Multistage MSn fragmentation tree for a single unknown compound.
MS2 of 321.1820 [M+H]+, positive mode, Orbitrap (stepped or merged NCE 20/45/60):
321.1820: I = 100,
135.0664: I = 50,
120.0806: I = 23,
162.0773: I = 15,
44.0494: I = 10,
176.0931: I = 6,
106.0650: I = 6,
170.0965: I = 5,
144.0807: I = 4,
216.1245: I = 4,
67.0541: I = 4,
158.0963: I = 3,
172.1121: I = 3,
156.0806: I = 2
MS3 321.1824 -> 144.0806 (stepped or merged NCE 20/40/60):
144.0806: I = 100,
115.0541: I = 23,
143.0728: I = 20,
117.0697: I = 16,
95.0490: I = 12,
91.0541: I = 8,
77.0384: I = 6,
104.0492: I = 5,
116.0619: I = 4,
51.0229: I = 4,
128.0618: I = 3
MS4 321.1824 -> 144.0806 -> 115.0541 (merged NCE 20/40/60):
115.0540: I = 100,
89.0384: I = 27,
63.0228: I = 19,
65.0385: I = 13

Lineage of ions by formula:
C18H21N6+ -(C8H11N5)-> C10H10N+ -(CH3N)-> C9H7+
Based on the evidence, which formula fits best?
C18H20N6
Annotated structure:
c1cccc(N2CC3CN(c4ncnc5c4cnn5C)CC3C2)c1
